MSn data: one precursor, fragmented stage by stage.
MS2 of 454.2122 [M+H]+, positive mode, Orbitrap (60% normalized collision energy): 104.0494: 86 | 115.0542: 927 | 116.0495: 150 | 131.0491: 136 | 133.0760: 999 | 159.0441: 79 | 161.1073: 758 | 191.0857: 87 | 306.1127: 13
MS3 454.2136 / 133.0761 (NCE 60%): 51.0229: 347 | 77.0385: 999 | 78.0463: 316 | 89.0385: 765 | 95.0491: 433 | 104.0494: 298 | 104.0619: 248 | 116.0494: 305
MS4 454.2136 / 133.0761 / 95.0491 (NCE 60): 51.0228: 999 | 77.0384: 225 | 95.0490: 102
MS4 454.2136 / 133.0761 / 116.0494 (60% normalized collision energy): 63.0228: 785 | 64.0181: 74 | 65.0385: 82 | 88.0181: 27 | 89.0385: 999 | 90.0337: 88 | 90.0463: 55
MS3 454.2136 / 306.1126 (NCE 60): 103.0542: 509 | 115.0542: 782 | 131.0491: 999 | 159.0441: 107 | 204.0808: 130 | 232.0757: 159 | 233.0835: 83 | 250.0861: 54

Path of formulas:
C28H28N3O3+, minus C20H19NO3 gives C8H9N2+, minus H3N gives C8H6N+
C28H28N3O3+, minus C9H12N2 gives C19H16NO3+
Question: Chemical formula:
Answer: C28H27N3O3
Question: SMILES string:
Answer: N1(c2ccc(OCC)cc2)C(=O)C2C(c3ccccc3)N3CCCN3C2(c2ccccc2)C1=O
